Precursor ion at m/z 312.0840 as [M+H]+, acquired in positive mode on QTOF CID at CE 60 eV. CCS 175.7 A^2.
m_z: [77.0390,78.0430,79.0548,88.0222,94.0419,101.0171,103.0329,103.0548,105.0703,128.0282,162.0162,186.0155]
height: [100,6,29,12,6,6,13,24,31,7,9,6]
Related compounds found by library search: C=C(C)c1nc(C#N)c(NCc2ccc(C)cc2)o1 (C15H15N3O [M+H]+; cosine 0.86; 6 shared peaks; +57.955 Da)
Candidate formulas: C13H17N3O2S2 (+1.6 ppm), C10H18FN3O3S2 (-2.1 ppm), C11H16F3N3S2 (+9.5 ppm); 58 CHNOPSFCl formulas within 10 ppm
Formula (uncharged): C13H17N3O2S2
Fragment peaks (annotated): 105.0703 C8H9+, 79.0548 C6H7+, 77.0390 C6H5+
Can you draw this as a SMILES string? CCNc1nnc(SCC(O)COc2ccccc2)s1
